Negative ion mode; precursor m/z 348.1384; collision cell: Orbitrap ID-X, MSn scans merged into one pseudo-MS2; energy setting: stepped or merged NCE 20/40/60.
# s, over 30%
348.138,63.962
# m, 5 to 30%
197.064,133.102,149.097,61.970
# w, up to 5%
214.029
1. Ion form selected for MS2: [M-H]-
2. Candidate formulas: C20H19F4N (+0.9 ppm), C17H23N3O3S (-1.0 ppm), C13H27F3NO2PS (+1.3 ppm), C12H24ClN7OS (+1.5 ppm), C19H24ClNO3 (+3.5 ppm); 32 CHNOPSFCl formulas within 5 ppm
3. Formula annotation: C17H23N3O3S
4. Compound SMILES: Cc1cc(C)c(C)c(S(=O)(=O)Nc2cnn(C3CCOC3)c2)c1C
